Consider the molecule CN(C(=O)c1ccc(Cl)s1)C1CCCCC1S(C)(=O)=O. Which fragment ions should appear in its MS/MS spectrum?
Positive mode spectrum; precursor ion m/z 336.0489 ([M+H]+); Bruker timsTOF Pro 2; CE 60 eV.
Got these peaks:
144.9515 100
72.9846 29
116.9566 20
